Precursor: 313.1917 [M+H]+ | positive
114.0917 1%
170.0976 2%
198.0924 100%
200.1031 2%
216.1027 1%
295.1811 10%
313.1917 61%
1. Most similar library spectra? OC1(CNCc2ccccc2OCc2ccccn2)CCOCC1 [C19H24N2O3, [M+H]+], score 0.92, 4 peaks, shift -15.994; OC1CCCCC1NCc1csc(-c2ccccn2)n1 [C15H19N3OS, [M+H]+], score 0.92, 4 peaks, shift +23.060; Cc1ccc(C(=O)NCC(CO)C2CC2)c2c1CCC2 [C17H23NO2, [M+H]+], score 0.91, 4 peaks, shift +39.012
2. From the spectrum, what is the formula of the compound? C19H24N2O2
3. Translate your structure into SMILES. OC1CCCCC1NCc1cccc(OCc2ccccn2)c1
4. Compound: (1R,2R)-2-[({3-[(pyridin-2-yl)methoxy]phenyl}methyl)amino]cyclohexan-1-ol
5. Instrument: Bruker timsTOF Pro 2
6. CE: 20 eV
7. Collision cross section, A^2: 173.9
